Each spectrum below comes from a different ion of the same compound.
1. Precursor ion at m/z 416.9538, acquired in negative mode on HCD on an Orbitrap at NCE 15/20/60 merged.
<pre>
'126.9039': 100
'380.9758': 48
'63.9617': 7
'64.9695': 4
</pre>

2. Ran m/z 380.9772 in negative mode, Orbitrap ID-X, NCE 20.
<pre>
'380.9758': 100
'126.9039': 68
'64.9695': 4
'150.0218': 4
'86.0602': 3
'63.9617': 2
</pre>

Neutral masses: 381.9844 from 416.9538 as [M+Cl]-; 381.9845 from 380.9772 as [M-H]-.
{"formula": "C11H15IN2O3S", "smiles": "S(=O)(=O)(NCc1cccc(I)c1)N1CCOCC1"}
